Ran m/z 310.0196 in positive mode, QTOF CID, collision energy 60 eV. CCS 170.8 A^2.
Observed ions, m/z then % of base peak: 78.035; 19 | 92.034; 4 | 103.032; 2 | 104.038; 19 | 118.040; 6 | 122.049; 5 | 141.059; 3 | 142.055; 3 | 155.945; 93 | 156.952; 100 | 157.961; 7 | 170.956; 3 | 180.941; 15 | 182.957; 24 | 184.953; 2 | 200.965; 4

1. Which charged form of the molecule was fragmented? [M+H]+
2. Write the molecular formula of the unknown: C12H12BrN3O2
3. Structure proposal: Brc1cncc(-c2nc(C3CCOCC3)no2)c1
